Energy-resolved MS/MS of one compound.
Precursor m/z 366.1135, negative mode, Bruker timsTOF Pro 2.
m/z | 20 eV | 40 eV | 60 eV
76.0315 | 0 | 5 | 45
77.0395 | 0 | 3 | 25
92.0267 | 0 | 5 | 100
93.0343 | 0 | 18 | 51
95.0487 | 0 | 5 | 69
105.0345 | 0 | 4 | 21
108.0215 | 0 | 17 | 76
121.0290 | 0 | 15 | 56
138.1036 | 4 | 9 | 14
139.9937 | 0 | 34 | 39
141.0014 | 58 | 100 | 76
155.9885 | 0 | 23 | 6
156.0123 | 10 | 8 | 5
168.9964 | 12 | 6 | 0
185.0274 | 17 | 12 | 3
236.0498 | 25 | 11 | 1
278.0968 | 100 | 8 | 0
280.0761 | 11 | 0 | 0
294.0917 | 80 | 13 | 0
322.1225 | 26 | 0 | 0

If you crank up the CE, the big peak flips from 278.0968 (C13H16N3O2S-) to 92.0267 (C4H2N3-).
Question: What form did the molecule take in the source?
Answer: [M-H]-
Question: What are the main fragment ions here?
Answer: 322.1225 C15H20N3O3S-; 294.0917 C13H16N3O3S-; 280.0761 C12H14N3O3S-; 278.0968 C13H16N3O2S-; 236.0498 C10H10N3O2S-; 185.0274 C8H9O3S-; 168.9964 C7H5O3S-; 155.9885 C4H2N3O2S-
Question: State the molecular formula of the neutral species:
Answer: C16H21N3O5S
Question: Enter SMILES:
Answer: CCOc1ccc(S(=O)(=O)Nc2cc(C)n(C(C)C)n2)cc1C(=O)O
